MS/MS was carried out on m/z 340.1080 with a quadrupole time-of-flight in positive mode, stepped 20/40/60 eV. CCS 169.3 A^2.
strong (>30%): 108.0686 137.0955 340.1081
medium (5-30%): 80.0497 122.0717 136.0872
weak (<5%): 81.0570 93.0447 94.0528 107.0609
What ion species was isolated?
[M+H]+
What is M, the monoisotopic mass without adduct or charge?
339.1001
Ion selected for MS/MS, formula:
C13H18N5O4S+
Write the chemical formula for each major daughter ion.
136.0872 C7H10N3+, 122.0717 C6H8N3+, 108.0686 C6H8N2+, 107.0609 C6H7N2+, 80.0497 C5H6N+
Interpret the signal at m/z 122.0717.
C6H8N3+
m/z 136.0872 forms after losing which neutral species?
C6H8N2O4S
Chemical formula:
C13H17N5O4S
Ring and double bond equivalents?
8
Substructure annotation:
aniline nitrogen, sulfonamide, pyridine, pyrimidine
Resolved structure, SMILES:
O=c1c(S(=O)(=O)Nc2cccnc2N(C)C)cn(C)c(=O)n1C
